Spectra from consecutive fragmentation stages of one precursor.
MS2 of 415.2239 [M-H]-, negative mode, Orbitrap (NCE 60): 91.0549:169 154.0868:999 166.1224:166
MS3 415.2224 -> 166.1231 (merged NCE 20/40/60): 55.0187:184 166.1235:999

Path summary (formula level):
C23H31N2O5- -(C13H15NO4)-> C10H16NO-
formula: C23H32N2O5
class: Carboxylic acids and derivatives / Amino acids, peptides, and analogues
smiles: CCOC(=O)C(CCc1ccccc1)NC(C)C(=O)N1C(C(=O)O)CC2CCCC21
name: Ramipril (Altace)
